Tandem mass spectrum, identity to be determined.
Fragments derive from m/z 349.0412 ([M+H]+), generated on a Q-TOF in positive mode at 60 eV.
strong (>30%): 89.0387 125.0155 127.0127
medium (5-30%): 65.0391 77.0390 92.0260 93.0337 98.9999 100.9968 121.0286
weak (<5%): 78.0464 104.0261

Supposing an [M+H]+ ion, M works out to 349.0412 - 1.0073 = 348.0339 Da.
For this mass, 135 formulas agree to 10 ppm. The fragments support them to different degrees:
C15H10F5O2P +0.2 ppm, 100%
C9H4F4N8O3 -0.9 ppm, 100%
C16H13ClN2O3S +1.1 ppm, 100%
C14H6F6N2O2 +1.7 ppm, 100%
The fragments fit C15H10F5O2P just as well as C16H13ClN2O3S, but the true formula is C16H13ClN2O3S (+1.1 ppm, RDBE 11).
How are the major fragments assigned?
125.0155 C7H6Cl+, loss of C9H8N2O3S; chlorobenzyl
89.0387 C7H5+, loss of C9H9ClN2O3S
77.0390 C6H5+, loss of C10H9ClN2O3S; phenyl
Candidate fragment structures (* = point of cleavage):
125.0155 *Cc1ccccc1Cl
89.0387 *Cc1ccccc1*
Everything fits CS(=O)(=O)c1ccc(-c2nc(Cc3ccccc3Cl)no2)cc1, a C16H13ClN2O3S molecule.
